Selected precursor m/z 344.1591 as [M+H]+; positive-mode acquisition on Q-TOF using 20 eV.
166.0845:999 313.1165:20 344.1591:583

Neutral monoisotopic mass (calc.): 343.1508. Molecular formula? C16H20F3N3O2. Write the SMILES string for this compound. c1ccc(NC(=O)CN2CCCC(C(F)(F)F)C2)cc1C(=O)NC.
